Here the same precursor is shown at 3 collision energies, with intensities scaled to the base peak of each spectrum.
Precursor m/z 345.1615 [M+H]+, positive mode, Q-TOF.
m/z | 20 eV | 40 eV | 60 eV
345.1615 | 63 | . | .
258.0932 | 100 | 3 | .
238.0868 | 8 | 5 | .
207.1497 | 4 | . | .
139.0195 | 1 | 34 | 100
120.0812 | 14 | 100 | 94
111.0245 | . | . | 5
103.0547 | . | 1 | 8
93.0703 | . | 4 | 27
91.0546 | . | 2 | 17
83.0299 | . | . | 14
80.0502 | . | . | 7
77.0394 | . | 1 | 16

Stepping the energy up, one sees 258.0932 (C15H13FNO2+) lose its lead to 139.0195 (C7H4FO2+).
Fragments	258.0932 C15H13FNO2+, 139.0195 C7H4FO2+, 120.0812 C8H10N+, 93.0703 C7H9+, 91.0546 C7H7+, 83.0299 C5H4F+
Formula	C19H21FN2O3
Name	2-fluoro-6-hydroxy-N-{2-methyl-5-[(morpholin-4-yl)methyl]phenyl}benzamide
Smiles	Cc1ccc(CN2CCOCC2)cc1NC(=O)c1c(O)cccc1F
